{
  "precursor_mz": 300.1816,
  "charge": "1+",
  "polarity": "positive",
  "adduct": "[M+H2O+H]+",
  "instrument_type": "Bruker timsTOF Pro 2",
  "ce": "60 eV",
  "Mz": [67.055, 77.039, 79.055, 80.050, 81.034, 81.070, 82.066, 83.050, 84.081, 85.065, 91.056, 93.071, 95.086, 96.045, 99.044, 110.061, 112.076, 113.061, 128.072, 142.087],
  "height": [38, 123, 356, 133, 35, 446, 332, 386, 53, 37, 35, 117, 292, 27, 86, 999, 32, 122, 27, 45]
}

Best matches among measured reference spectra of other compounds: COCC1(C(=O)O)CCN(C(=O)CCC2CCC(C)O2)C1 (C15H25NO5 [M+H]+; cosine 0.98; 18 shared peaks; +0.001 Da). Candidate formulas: C15H23NO4 (+3.7 ppm), C10H24ClN5O2 (+6.8 ppm), C9H24N5O3P (+7.4 ppm), C16H24FNS (+8.6 ppm); 14 CHNOPSFCl formulas within 10 ppm. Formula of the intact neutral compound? C15H23NO4. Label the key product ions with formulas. 110.061 C6H8NO+; 95.086 C7H11+; 83.050 C5H7O+; 82.066 C5H8N+; 81.070 C6H9+; 80.050 C5H6N+; 79.055 C6H7+; 77.039 C6H5+. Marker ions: 84.081 = tetrahydropyridinium (piperidine type). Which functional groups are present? carboxylic acid, amide, piperidine. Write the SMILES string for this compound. O=C(O)C1CC12CCN(C(=O)CCC1CCCO1)CC2.
